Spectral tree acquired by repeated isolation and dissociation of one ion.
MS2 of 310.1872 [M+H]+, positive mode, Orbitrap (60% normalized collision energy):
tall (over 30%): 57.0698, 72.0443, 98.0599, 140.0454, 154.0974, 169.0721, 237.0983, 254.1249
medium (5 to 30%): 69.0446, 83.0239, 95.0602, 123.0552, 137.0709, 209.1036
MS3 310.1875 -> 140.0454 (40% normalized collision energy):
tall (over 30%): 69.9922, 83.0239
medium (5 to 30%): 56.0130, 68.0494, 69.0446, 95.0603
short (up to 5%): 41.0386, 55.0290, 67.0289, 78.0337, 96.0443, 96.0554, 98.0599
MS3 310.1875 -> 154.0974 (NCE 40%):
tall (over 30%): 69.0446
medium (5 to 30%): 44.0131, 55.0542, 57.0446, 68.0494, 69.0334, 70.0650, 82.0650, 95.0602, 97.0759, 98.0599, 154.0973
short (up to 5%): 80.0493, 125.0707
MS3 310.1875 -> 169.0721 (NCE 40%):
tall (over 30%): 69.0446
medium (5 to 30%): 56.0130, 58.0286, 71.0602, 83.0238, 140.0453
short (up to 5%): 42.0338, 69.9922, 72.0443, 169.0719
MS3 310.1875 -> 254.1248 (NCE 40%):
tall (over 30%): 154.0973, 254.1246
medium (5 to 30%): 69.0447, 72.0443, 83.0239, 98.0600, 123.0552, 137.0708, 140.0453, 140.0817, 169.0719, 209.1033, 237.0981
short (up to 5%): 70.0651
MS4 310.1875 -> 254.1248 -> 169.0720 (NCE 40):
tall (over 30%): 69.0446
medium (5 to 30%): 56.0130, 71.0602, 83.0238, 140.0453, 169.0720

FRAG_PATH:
C14H24N5O3+ -(C9H18N2O)-> C5H6N3O2+
C14H24N5O3+ -(C8H15NO)-> C6H9N4O2+
C14H24N5O3+ -(C4H8)-> C10H16N5O3+ -(C4H7NO)-> C6H9N4O2+
{"formula": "C14H23N5O3", "smiles": "COc1nc(OC)nc(N2CCC(C(=O)NC(C)(C)C)C2)n1"}
